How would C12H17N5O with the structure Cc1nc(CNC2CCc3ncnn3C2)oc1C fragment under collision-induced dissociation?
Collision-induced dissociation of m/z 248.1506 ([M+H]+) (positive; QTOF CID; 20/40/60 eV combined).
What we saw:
69.0339 (5), 96.0563 (3), 98.0606 (8), 110.0606 (100), 122.0720 (7), 139.0986 (23), 151.0992 (3), 248.1515 (16)
CCS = 158.2
